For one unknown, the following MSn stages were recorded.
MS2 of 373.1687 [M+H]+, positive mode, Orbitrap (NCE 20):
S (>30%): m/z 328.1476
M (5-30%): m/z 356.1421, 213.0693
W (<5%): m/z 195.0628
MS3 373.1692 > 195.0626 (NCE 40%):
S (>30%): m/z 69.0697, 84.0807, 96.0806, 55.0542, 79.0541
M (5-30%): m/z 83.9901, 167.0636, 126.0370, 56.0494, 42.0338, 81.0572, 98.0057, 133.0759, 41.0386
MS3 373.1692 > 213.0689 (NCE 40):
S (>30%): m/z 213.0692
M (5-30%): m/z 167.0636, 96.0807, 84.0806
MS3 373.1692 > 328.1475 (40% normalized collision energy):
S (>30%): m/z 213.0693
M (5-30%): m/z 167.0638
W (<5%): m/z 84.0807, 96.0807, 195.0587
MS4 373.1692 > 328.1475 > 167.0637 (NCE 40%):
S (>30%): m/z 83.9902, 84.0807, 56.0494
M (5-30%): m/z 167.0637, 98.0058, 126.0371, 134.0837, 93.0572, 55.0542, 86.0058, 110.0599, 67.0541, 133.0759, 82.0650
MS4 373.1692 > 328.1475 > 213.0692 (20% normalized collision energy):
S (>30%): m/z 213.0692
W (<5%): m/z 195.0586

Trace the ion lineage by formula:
C19H25N4O2S+ -(CH3NO)-> C18H22N3OS+ -(C10H11NO)-> C8H11N2S+
formula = C19H24N4O2S
smiles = CC(c1ccccc1)C(NC(=O)c1csc(N2CCCCC2)n1)C(N)=O
